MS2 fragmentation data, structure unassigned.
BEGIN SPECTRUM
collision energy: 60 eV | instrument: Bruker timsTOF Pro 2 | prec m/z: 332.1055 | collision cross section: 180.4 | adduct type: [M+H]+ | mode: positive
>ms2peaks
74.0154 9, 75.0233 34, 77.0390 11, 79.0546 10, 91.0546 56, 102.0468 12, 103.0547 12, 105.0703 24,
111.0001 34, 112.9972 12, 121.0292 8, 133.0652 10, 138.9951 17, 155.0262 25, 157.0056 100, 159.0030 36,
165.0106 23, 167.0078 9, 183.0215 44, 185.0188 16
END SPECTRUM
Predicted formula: C18H18ClNO3
Chemical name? (1R,2S)-1-{[(8-chloro-2,3-dihydro-1,4-benzodioxin-6-yl)methyl]amino}-2,3-dihydro-1H-inden-2-ol
Enter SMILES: OC1Cc2ccccc2C1NCc1cc(Cl)c2c(c1)OCCO2
